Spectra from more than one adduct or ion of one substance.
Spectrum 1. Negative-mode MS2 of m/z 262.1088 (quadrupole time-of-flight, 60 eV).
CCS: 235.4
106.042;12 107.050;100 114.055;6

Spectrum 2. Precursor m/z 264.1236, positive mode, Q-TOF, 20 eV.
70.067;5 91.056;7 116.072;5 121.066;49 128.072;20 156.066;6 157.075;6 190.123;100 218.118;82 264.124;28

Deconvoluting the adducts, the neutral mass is 263.1161 from 262.1088 as [M-H]-, 263.1163 from 264.1236 as [M+H]+.
{"formula": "C14H17NO4", "fragments": "from the [M-H]- precursor, 114.055 C5H8NO2-, 107.050 C7H7O-, 106.042 C7H6O-", "smiles": "Cc1ccccc1OCC(=O)N1CCCC1C(=O)O"}
